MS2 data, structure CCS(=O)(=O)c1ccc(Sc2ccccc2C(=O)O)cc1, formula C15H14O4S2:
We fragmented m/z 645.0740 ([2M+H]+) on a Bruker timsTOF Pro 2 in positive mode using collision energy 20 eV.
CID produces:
> peak 323.0403 / 22
> peak 305.0302 / 100
> peak 213.0359 / 7
> peak 212.0296 / 9
